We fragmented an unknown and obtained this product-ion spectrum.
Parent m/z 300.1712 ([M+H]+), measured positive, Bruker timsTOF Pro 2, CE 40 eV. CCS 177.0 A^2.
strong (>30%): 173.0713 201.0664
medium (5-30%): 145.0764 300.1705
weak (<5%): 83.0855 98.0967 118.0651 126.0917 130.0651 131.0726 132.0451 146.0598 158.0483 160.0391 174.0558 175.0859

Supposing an [M+H]+ ion, M works out to 300.1712 - 1.0073 = 299.1639 Da.
Exam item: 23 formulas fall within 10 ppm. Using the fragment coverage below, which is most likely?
C8H23FN7O2P +1.5 ppm, 96%
C17H21N3O2 +1.8 ppm, 100%
C15H26NO3P -3.7 ppm, 92%
C17H21N3O2 (+1.8 ppm, RDBE 9) gives the best fit to the product ions.
Consistent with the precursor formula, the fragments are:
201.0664 C11H9N2O2+, loss of C6H13N
173.0713 C10H9N2O+, loss of C7H13NO
145.0764 C9H9N2+, loss of C8H13NO2
130.0651 C9H8N+, loss of C8H14N2O2
126.0917 C7H12NO+, loss of C10H10N2O
Here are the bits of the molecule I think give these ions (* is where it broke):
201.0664 *C(=O)c1ccc(-n2c(C)c[nH]c2=O)cc1
173.0713 *c1ccc(-n2c(C)c[nH]c2=O)cc1
126.0917 *C(=O)N1CCCCCC1
Match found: C17H21N3O2 / Cc1c[nH]c(=O)n1-c1ccc(C(=O)N2CCCCCC2)cc1
